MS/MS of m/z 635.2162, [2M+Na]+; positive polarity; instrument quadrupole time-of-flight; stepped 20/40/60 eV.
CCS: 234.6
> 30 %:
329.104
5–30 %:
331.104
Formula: C14H18N4O2S
Fragments: 329.104 C14H18N4NaO2S+
Rdbe: 8
